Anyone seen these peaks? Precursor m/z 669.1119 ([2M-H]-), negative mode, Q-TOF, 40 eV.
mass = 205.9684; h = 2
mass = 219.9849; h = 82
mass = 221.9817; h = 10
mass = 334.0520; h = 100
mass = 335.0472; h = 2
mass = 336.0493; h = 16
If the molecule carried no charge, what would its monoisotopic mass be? 335.0594. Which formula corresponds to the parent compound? C13H18ClNO5S. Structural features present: carboxylic acid, methoxy, sulfonamide, benzene ring, aryl chloride. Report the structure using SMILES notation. c1(OC)cc(Cl)ccc1S(=O)(=O)NCC(C(=O)O)C(C)C.
